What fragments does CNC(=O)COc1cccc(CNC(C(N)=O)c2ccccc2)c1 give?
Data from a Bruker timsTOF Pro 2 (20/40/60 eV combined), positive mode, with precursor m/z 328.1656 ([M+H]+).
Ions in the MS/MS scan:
peak_mz: 77.0400 91.0554 93.0710 107.0503 121.0657 178.0870 283.1452 328.1666
int: 11 24 8 54 36 68 100 23
Ion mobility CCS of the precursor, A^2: 173.1
